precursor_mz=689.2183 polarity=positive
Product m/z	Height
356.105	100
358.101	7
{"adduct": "[2M+Na]+", "neutral_mass": "333.1147", "formula": "C16H19N3O3S", "instrument": "Bruker timsTOF Pro 2", "collision_energy": "40 eV", "ccs": "248.6"}
